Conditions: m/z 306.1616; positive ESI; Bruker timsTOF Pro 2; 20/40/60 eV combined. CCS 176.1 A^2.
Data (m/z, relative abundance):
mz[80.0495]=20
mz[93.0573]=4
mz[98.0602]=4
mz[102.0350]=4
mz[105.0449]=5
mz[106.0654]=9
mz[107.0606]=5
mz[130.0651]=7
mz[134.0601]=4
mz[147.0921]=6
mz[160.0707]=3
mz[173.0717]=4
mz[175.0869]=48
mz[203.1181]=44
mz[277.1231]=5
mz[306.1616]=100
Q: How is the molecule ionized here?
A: [M+H]+
Q: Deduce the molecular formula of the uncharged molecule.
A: C16H20FN3O2
Q: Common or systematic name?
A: (5S,6S)-1-ethyl-5-(3-fluoroazetidine-1-carbonyl)-6-(pyridin-4-yl)piperidin-2-one
Q: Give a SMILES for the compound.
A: CCN1C(=O)CCC(C(=O)N2CC(F)C2)C1c1ccncc1
